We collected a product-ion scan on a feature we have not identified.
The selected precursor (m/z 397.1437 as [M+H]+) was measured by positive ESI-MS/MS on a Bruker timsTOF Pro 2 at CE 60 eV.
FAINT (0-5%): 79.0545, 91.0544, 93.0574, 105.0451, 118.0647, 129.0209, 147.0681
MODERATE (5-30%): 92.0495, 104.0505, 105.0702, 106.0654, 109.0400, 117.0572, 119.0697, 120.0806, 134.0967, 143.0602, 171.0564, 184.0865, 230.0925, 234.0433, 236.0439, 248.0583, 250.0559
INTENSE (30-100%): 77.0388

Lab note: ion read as [M+H]+, so M = 397.1437 - 1.0073 = 396.1364 Da.
Formula: C21H21ClN4O2, +2.8 ppm, RDBE 13 (one of 159 candidates at 10 ppm).
Fragment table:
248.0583 C12H11ClN3O+, loss of C9H11NO
234.0433 C11H9ClN3O+, loss of C10H13NO
184.0865 C11H10N3+, loss of C10H12ClNO2
143.0602 C9H7N2+, loss of C12H15ClN2O2
134.0967 C9H12N+, loss of C12H10ClN3O2
120.0806 C8H10N+, loss of C13H12ClN3O2
106.0654 C7H8N+, loss of C14H14ClN3O2
105.0702 C8H9+, loss of C13H13ClN4O2
77.0388 C6H5+, loss of C15H17ClN4O2; phenyl
Rough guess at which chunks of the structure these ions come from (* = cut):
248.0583 *CN(C)c1cnn(-c2ccccc2)c(=O)c1Cl
234.0433 *N(C)c1cnn(-c2ccccc2)c(=O)c1Cl
120.0806 *Nc1c(C)cccc1C
105.0702 *c1c(C)cccc1C
With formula C21H21ClN4O2, the structure that explains the spectrum is Cc1cccc(C)c1NC(=O)CN(C)c1cnn(-c2ccccc2)c(=O)c1Cl.
